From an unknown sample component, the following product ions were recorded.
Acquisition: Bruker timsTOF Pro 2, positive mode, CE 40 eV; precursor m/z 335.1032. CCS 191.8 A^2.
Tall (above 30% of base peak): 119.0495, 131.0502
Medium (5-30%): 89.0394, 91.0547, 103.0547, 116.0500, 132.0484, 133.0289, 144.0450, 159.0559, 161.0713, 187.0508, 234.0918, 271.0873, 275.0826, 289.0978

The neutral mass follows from [M+H]+ as 335.1032 - 1.0073 = 334.0959 Da.
Candidate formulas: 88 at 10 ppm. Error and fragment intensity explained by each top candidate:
C12H14N8O2S -0.4 ppm, 96%
C19H14N2O4 +1.7 ppm, 96%
C9H12F2N8O4 +2.9 ppm, 96%
Rather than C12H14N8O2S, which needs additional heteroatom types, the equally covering C19H14N2O4 is selected (+1.7 ppm, RDBE 14).
Product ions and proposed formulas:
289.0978 C18H13N2O2+, loss of formic acid (or H2O + CO) (CH2O2)
187.0508 C10H7N2O2+, loss of C9H8O2
159.0559 C9H7N2O+, loss of C10H8O3
133.0289 C8H5O2+, loss of C11H10N2O2
131.0502 C9H7O+, loss of C10H8N2O3
119.0495 C8H7O+, loss of C11H8N2O3
116.0500 C8H6N+, loss of C11H9NO4
103.0547 C8H7+, loss of C11H8N2O4
91.0547 C7H7+, loss of C12H8N2O4; benzyl/tropylium
Substructure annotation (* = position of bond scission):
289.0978 *c1ccccc1CC(*)C(=O)Nc1cccc(-c2cnco2)c1
187.0508 *C(=O)Nc1cccc(-c2cnco2)c1
159.0559 *Nc1cccc(-c2cnco2)c1
133.0289 *Cc1ccccc1C(=O)O*
With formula C19H14N2O4, the structure that explains the spectrum is n1coc(-c2cccc(NC(=O)C3Cc4ccccc4C(=O)O3)c2)c1.
